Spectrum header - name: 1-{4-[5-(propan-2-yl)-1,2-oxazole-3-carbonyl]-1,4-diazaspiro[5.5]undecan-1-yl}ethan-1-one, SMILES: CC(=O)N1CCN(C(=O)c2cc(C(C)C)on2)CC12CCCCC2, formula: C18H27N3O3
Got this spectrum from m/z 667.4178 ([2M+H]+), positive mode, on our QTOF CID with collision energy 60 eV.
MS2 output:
Low abundance (up to 5%)	95.086	124.077	138.128	155.086	292.193
Less abundant (5 to 30%)	86.061	138.055	155.082	222.124	249.161
Abundant (over 30%)	180.115	181.098	198.124	240.135
CCS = 277.3
